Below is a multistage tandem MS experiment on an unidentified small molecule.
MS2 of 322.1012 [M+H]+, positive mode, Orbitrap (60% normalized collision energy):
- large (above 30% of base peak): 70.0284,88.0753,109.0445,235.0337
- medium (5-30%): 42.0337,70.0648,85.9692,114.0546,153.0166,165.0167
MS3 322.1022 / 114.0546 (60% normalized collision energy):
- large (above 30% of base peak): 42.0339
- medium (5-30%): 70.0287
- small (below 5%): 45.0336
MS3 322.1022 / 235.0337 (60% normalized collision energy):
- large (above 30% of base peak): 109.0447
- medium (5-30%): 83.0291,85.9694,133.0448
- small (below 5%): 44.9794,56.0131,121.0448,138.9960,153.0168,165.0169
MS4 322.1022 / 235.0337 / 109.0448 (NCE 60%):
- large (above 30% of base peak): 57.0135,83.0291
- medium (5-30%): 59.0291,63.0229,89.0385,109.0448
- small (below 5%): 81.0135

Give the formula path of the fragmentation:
C15H17FN3O2S+, minus C10H9FN2S gives C5H8NO2+
C15H17FN3O2S+, minus C4H9NO gives C11H8FN2OS+, minus C4H2N2OS gives C7H6F+
FORMULA: C15H16FN3O2S
SMILES: O=C(Nc1ncc(Cc2cccc(F)c2)s1)N1CCOCC1
